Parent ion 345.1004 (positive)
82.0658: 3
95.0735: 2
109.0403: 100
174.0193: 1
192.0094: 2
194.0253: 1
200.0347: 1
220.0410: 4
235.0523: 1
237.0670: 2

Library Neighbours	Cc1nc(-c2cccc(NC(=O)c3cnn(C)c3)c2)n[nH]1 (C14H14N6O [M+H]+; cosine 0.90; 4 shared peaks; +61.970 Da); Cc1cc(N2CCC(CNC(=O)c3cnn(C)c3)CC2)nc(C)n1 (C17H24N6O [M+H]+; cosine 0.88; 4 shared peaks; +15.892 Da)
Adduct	[M+H]+
Formula	C14H15F3N4OS
Fragments	220.0410 C9H9F3NS+; 109.0403 C5H5N2O+
Rdbe	8
Smiles	Cc1cc(C(=O)N2CCC(c3nc(C(F)(F)F)cs3)CC2)[nH]n1
Instrument	Bruker timsTOF Pro 2
Collision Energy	60 eV
Ccs	173.0
